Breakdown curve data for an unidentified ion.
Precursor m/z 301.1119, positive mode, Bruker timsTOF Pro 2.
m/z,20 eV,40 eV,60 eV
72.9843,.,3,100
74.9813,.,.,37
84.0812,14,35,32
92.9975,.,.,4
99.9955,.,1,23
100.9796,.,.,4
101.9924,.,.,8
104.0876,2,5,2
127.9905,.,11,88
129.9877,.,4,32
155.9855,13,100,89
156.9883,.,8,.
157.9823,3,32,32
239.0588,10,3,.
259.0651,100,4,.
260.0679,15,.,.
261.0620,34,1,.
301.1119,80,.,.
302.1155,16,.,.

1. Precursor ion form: [M+H]+
2. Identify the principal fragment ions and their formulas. 259.0651 C11H13ClFN2O2+, 155.9855 C6H3ClNO2+, 84.0812 C5H10N+
3. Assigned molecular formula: C14H18ClFN2O2
4. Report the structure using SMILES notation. CC(C)Oc1ncc(C(=O)N2CCCC(F)C2)cc1Cl
